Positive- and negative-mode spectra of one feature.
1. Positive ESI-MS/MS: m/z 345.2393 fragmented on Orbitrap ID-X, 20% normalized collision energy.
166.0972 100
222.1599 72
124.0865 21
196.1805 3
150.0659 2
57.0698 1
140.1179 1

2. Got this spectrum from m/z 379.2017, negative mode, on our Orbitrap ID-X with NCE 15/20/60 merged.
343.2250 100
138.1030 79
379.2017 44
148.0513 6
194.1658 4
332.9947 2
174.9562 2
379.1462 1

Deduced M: 344.2320 from 345.2393 as [M+H]+, 344.2323 from 379.2017 as [M+Cl]-.
{"formula": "C18H28N6O", "fragments": "from the [M+H]+ precursor, 222.1599 C12H20N3O+; 196.1805 C11H22N3+; 166.0972 C8H12N3O+; 124.0865 C6H10N3+", "smiles": "Cc1nccc(CNC(=O)Nc2cc(C(C)(C)C)nn2C(C)(C)C)n1"}
